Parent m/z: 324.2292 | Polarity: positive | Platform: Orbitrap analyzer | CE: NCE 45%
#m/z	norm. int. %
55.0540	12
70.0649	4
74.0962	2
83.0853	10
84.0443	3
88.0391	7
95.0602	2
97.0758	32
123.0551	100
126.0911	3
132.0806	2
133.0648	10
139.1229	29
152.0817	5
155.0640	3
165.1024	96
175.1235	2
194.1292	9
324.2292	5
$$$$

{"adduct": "[M+H]+", "formula": "C17H29N3O3", "smiles": "CCCn1nc(C)c(C(=O)NCC(CC)(CC)C(=O)OC)c1C"}
